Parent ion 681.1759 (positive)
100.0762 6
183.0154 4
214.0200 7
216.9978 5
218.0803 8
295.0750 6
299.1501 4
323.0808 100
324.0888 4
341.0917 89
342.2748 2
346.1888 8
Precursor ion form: [2M+H]+
What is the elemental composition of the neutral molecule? C13H16N4O5S
Which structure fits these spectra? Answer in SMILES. CCn1cc(CNS(=O)(=O)c2ccc(OC)c(C(=O)O)c2)nn1
Instrument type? Bruker timsTOF Pro 2
Collision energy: 40 eV
Collision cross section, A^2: 242.0
